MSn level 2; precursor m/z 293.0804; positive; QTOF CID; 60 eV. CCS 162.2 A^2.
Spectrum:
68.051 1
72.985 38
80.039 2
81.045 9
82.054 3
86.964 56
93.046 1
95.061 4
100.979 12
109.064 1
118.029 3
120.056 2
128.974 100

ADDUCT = [M+H]+
NEUTRAL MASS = 292.0727
PRECURSOR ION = C13H14ClN4O2+
FRAGMENTS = 128.974 C5H2ClO2+; 118.029 C7H4NO+; 100.979 C4H2ClO+; 95.061 C5H7N2+; 82.054 C4H6N2+; 81.045 C4H5N2+; 72.985 C3H2Cl+
FORMULA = C13H13ClN4O2
GROUPS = amide; piperazine; furan; aryl chloride
SMILES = O=C(c1ccoc1Cl)N1CCN(c2cnccn2)CC1
